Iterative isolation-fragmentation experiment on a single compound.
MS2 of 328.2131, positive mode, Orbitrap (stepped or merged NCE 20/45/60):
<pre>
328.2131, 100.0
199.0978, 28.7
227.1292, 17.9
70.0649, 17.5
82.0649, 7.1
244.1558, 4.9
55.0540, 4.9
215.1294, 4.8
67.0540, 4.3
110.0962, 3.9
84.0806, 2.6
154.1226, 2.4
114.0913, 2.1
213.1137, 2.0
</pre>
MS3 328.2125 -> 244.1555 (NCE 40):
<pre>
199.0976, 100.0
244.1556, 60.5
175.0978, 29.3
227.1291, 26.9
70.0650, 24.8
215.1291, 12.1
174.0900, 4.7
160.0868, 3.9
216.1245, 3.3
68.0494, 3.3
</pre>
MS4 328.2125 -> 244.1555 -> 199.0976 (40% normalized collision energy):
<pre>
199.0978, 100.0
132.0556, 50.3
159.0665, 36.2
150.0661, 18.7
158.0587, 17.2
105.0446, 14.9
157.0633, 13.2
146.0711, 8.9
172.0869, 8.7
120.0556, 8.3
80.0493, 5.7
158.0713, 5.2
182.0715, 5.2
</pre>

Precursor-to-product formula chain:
C18H26N5O+ -(C5H8O)-> C13H18N5+ -(C2H7N)-> C11H11N4+
Ionized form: [M+H]+
Empirical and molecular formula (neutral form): C18H25N5O
Which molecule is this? N-{2-cyclopropylpyrazolo[1,5-a]pyrazin-4-yl}-1-(oxan-4-yl)pyrrolidin-3-amine
Structure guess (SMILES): c1cn2nc(C3CC3)cc2c(NC2CCN(C3CCOCC3)C2)n1
